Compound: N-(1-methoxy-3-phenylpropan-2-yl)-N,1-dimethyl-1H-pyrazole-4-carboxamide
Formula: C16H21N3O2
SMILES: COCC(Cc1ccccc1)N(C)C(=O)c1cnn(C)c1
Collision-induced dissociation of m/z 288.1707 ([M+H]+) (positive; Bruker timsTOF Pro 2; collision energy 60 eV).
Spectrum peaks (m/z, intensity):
{m/z: 81.0450 int: 0.028; m/z: 82.0287 int: 0.055; m/z: 91.0544 int: 0.091; m/z: 109.0400 int: 1.000; m/z: 115.0541 int: 0.037; m/z: 117.0702 int: 0.020}
Ion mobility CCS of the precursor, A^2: 163.9
